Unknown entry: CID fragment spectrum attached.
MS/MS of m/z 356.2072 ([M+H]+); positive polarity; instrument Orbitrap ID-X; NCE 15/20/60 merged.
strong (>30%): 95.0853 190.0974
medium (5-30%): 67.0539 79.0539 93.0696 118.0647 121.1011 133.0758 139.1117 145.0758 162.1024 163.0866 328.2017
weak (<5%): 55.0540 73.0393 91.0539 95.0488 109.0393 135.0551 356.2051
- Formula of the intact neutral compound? C19H25N5O2
- Please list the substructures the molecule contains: amide; benzene ring
- Write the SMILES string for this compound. Cc1ccc(-c2nnn(CC(=O)NC3CCCC34CCOCC4)n2)cc1
